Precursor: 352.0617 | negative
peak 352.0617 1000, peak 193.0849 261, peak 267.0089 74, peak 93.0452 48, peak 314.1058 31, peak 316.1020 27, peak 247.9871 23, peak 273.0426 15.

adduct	[M-H]-
formula	C16H17Cl2N3O2
smiles	CC(N)CC(=O)Nc1ccc(=O)n(Cc2ccc(Cl)c(Cl)c2)c1
instrument	Orbitrap ID-X
collision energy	NCE 20%
